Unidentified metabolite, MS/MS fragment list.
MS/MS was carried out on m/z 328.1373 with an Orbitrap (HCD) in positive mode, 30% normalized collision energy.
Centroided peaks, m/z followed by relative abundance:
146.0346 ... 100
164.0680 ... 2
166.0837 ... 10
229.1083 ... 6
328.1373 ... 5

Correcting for [M+H]+, the parent compound comes out at 328.1373 - 1.0073 = 327.1300 Da.
Exam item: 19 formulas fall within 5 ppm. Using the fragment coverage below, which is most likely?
C12H21N7S2 +0.1 ppm, 16%
C14H16F3N5O -2.1 ppm, 100%
C11H17N7O5 +2.8 ppm, 95%
Going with C14H16F3N5O here - most fragments fit it, -2.1 ppm off, RDBE 8.
What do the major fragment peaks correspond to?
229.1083 C12H13N4O+, loss of C2H4F3N
166.0837 C7H11F3N+, loss of C7H6N4O
146.0346 C7H4N3O+, loss of C7H13F3N2
Fragment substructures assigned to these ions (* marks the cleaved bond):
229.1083 *CCC(CC*)NC(=O)c1cnn2ccncc12
166.0837 *C1CCN(CC(F)(F)F)CC1
146.0346 *C(=O)c1cnn2ccncc12
Assigned: N-[1-(2,2,2-trifluoroethyl)piperidin-4-yl]pyrazolo[1,5-a]pyrazine-3-carboxamide / C14H16F3N5O / O=C(NC1CCN(CC(F)(F)F)CC1)c1cnn2ccncc12
